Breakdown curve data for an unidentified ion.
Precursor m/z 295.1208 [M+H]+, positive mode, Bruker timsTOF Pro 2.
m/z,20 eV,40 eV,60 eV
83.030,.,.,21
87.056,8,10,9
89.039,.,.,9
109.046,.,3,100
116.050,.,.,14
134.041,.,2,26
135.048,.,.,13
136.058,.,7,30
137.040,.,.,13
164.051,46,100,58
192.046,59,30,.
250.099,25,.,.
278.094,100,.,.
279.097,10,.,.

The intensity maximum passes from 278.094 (C13H13FN3O3+) at low energy to 109.046 (C7H6F+) at high energy.
Fragments	278.094 C13H13FN3O3+, 250.099 C12H13FN3O2+, 192.046 C10H7FNO2+, 164.051 C9H7FNO+, 137.040 C8H6FO+, 135.048 C8H6FN+, 134.041 C8H5FN+, 116.050 C8H6N+
Formula	C13H15FN4O3
Smiles	Cc1c(F)cc(C(N)=O)cc1NCC(=O)N1CCNC1=O
